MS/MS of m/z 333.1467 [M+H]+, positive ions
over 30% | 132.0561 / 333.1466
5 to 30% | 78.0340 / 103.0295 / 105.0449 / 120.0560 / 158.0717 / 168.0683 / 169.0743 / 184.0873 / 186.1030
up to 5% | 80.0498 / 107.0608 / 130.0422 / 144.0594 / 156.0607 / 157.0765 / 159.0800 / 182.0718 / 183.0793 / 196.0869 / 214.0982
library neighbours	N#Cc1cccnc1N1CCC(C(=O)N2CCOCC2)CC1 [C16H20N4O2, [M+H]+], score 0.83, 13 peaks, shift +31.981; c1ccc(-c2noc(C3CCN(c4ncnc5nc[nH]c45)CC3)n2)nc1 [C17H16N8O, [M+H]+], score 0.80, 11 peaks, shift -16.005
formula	C18H16N6O
precursor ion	C18H17N6O+
rdbe	14
smiles	N#Cc1cccnc1N1CCC(c2nc(-c3ccccn3)no2)CC1
name	2-{4-[3-(pyridin-2-yl)-1,2,4-oxadiazol-5-yl]piperidin-1-yl}pyridine-3-carbonitrile
instrument	Bruker timsTOF Pro 2
collision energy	20/40/60 eV combined
ccs	173.3
